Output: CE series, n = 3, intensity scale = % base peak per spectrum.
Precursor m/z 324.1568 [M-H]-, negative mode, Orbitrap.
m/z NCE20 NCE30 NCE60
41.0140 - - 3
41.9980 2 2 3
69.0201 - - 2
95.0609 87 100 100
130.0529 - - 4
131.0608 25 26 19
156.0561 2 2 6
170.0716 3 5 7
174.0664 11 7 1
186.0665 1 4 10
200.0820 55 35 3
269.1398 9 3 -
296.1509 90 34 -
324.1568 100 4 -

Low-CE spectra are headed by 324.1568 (C16H18N7O-); high-CE spectra are headed by 95.0609 (C5H7N2-).
FRAGMENTS	95.0609 C5H7N2-
FORMULA	C16H19N7O
SMILES	Cc1cc(C)n(CCNC(=O)c2ccc(C)c(-n3cnnn3)c2)n1
NAME	EiM08-40251
